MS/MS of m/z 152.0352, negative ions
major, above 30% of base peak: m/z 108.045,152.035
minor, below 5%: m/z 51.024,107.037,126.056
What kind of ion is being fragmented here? [M-H]-
From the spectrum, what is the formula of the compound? C7H7NO3
State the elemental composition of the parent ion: C7H6NO3-
Major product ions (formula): 108.045 C6H6NO-
Assign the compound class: Pyridines and derivatives / Pyridinecarboxylic acids and derivatives
Substance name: 1-methyl-6-oxo-1,6-dihydropyridine-3-carboxylic acid
Structure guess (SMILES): Cn1cc(C(=O)O)ccc1=O
Instrument: Orbitrap ID-X
Which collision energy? NCE 15/20/60 merged
